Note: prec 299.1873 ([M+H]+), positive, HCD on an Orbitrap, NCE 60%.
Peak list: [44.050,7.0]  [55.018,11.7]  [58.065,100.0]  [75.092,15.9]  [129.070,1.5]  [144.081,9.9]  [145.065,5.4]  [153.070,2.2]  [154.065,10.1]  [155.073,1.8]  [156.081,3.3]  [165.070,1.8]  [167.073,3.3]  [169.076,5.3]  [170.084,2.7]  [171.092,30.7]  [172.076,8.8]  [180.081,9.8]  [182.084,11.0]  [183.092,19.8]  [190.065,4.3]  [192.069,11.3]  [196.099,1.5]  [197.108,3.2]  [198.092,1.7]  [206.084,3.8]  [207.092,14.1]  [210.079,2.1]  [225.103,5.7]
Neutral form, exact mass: 298.1794. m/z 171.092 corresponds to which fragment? C11H11N2+. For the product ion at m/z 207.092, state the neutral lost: C3H12N2O. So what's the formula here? C17H22N4O. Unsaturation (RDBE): 9. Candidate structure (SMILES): C=CC(=O)Nc1cccc(-c2c[nH]cc2CN(C)CCN)c1.
